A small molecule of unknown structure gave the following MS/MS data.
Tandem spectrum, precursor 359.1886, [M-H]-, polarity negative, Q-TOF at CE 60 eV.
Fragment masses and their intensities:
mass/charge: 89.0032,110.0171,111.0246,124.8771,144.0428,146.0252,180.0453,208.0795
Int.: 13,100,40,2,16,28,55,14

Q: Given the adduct [M-H]-, what is the neutral mass? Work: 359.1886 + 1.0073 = 360.1959 Da.
Elemental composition C19H25FN4O2 (-0.8 ppm, RDBE 9), picked from 49 formulas within 10 ppm.
Key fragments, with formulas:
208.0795 C11H11FNO2-, loss of C8H13N3
146.0252 C8H4NO2-, loss of C11H20FN3
89.0032 C6HO-, loss of C13H23FN4O
Candidate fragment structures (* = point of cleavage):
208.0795 *CC(*)CN(C)C(=O)c1ccc(O)cc1F
146.0252 *c1cc(O)ccc1C(=O)N(*)C
89.0032 *c1ccc(O)cc1*
Structure: Cn1nccc1C1C(CN(C)C(=O)c2ccc(O)cc2F)CCCN1C (C19H25FN4O2).
